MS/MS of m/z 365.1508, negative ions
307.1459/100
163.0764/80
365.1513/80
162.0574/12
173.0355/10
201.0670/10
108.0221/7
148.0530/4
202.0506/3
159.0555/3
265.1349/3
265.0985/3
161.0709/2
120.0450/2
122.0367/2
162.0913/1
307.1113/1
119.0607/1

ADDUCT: [M-H]-
FORMULA: C21H22N2O4
FRAGMENTS: 307.1459 C19H19N2O2-, 201.0670 C11H9N2O2-, 173.0355 C9H5N2O2-, 163.0764 C10H11O2-, 162.0574 C9H8NO2-
SMILES: CC1(C)Cc2cccc(OCC(=O)Nc3ccc4c(c3)NC(=O)CC4)c2O1
INSTRUMENT: Bruker timsTOF Pro 2
COLLISION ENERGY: 20/40/60 eV combined
CCS: 198.6
